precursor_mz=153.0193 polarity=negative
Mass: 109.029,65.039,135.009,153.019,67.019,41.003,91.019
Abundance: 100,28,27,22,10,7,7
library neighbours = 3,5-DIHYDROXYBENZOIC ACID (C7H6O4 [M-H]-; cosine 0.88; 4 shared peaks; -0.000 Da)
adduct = [M-H]-
formula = C7H6O4
precursor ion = C7H5O4-
class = Benzene and substituted derivatives / Benzoic acids and derivatives
np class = Shikimates and Phenylpropanoids; Phenolic acids (C6-C1)
smiles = O=C(O)c1c(O)cccc1O
name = 2,6-DIHYDROXYBENZOIC ACID
reported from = Olea europaea
instrument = Orbitrap ID-X
collision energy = NCE 30%
